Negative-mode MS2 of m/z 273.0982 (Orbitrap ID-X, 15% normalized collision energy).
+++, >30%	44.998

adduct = [M+HCOO]-
candidate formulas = C7H12F4N4 (+0.8 ppm), C11H16O5 (+1.0 ppm), C12H12N4O (-4.9 ppm); 7 CHNOPSFCl formulas within 5 ppm
formula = C11H16O5
groups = alcohol; methoxy
smiles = CCCC(O)C(O)c1cc(OC)cc(=O)o1
name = (1'S,2'R)-LL-P880gamma
